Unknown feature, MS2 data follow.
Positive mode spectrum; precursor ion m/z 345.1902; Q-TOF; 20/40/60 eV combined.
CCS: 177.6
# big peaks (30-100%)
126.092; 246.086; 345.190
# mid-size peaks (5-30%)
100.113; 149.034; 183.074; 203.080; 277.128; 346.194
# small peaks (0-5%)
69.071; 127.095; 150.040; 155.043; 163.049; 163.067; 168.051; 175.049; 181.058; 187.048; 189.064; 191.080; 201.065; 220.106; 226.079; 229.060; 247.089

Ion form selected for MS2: [M+H]+. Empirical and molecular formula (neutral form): C16H23F3N4O. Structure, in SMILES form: CN(C(=O)N1CCCC(c2ncc(C(F)(F)F)[nH]2)C1)C1CCCC1.
